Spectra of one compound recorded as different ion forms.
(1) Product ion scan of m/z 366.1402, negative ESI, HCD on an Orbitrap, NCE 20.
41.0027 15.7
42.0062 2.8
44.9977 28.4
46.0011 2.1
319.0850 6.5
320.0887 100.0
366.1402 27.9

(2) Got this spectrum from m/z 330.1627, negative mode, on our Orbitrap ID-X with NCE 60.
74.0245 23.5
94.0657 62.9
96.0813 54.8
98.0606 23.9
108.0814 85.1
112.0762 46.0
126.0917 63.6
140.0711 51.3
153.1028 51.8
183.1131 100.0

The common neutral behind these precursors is 331.1708 from 366.1402 as [M+Cl]-, 331.1700 from 330.1627 as [M-H]-.
Formula: C15H23F2N3O3
Fragments: from the [M+Cl]- precursor, 41.0027 C2HO-
Smiles: CNC(=O)C12CCOCC1CN(C(=O)NC1CCC(F)(F)C1)C2
Name: rac-(3aR,7aR)-N2-(3,3-difluorocyclopentyl)-N7a-methyl-octahydropyrano[3,4-c]pyrrole-2,7a-dicarboxamide
